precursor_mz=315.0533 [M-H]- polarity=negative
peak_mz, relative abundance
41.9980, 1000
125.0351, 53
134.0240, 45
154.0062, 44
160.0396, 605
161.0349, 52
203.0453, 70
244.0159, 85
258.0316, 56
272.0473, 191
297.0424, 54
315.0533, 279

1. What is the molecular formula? C16H13ClN2O3
2. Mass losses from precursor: CHNO (isocyanic acid) to 272.0473
3. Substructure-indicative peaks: 41.9980 = cyanate
4. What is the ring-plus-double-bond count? 11
5. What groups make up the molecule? amide; lactam; benzene ring; aryl chloride
6. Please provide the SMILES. O=C(Nc1ccc2c(c1)C(=O)NCCO2)c1cccc(Cl)c1
7. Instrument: Orbitrap ID-X
8. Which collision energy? 45% (normalized)
